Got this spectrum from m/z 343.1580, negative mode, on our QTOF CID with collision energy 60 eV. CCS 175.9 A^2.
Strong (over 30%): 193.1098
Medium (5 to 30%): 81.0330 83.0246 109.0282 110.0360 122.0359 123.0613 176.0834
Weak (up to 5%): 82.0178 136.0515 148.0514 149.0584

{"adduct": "[M-H]-", "neutral_mass": "344.1649", "formula": "C18H21FN4O2", "smiles": "Cc1ccc(F)c(CC(=O)NC2CCCN(c3ncc[nH]c3=O)C2)c1"}
